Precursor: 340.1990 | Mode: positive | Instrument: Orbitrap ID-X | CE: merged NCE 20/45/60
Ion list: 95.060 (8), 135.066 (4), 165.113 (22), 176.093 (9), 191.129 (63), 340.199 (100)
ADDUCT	[M+H]+
FORMULA	C16H21N9
SMILES	Cc1nnc2ccc(N3CCN(c4cc(N(C)C)ncn4)CC3)nn12
